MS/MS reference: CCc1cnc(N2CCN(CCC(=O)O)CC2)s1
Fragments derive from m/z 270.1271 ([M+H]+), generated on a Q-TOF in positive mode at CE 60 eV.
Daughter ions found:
**Medium** 85.0111 86.0069 [C3H4NS+] 87.0275 112.0098 [C4H4N2S+] 113.0176 [C4H5N2S+] 113.0305 [C5H7NS+] 114.0379 [C5H8NS+]
**Large** 138.0253 [C6H6N2S+] 139.0328 [C6H7N2S+] 140.0418 [C6H8N2S+] 141.0484 [C6H9N2S+] 155.0651 [C7H11N2S+]
